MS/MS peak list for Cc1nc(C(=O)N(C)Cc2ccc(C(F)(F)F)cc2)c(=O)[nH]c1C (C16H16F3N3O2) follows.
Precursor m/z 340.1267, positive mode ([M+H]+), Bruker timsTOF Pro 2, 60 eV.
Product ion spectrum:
82.0289 = 3, 83.0291 = 2, 91.0547 = 2, 95.0606 = 12, 99.0235 = 2, 109.0452 = 71, 117.0576 = 2, 118.0650 = 7, 119.0294 = 9, 120.0811 = 3, 123.0559 = 55, 128.9917 = 2, 131.0732 = 3, 139.0356 = 4, 147.0353 = 2, 148.1125 = 3, 159.0424 = 100
